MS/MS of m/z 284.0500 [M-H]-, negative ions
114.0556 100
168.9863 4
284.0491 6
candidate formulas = C14H11N3O2S (+0.3 ppm), C13H13ClFNO3 (+1.7 ppm), C10H14ClF2NO4 (-2.3 ppm), C11H13Cl2N5 (+8.7 ppm); 40 CHNOPSFCl formulas within 10 ppm
formula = C13H13ClFNO3
smiles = C(=O)(Cc1ccc(F)cc1Cl)N1CCCC1C(=O)O
instrument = Bruker timsTOF Pro 2
collision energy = stepped 20/40/60 eV
ccs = 163.5
